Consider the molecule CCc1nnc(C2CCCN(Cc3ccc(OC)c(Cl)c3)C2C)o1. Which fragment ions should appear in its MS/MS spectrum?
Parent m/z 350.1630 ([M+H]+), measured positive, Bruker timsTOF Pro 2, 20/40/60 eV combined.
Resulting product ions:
77.039	14 "C6H5+"
105.034	11 "C7H5O+"
155.027	100 "C8H8ClO+"
350.163	21 "C18H25ClN3O2+"
